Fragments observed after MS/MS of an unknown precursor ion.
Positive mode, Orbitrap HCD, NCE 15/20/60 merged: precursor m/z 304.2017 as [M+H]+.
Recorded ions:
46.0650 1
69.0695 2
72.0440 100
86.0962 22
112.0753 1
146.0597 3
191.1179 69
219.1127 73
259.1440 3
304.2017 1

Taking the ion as [M+H]+, the neutral mass is 304.2017 - 1.0073 = 303.1944 Da.
The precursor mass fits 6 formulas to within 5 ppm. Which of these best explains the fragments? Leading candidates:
C17H25N3O2 -0.8 ppm, 100%
C12H26ClN7 +2.0 ppm, 34%
C10H22FN9O +4.3 ppm, 71%
C14H26FN3O3 -4.6 ppm, 46%
The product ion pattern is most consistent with C17H25N3O2 (mass error -0.8 ppm, RDBE 7).
Explaining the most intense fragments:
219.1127 C12H15N2O2+, loss of piperidine (C5H11N)
191.1179 C11H15N2O+, loss of C6H11NO
146.0597 C9H8NO+, loss of C8H18N2O
86.0962 C5H12N+, loss of C12H14N2O2
72.0440 C3H6NO+, loss of C14H20N2O
Substructures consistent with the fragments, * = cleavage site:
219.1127 *C(=O)C(Cc1ccccc1)NC(=O)N(C)C
191.1179 *C(Cc1ccccc1)NC(=O)N(C)C
86.0962 *N1CCCCC1
72.0440 *C(=O)N(C)C
Pretty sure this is CN(C)C(=O)NC(Cc1ccccc1)C(=O)N1CCCCC1 - formula checks out as C17H25N3O2.
